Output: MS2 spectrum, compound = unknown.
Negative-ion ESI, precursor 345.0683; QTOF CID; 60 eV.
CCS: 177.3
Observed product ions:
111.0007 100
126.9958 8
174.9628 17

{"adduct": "[M-H]-", "formula": "C14H19ClN2O4S", "smiles": "C=CCC(C)NC(=O)C(CO)NS(=O)(=O)c1ccc(Cl)cc1"}
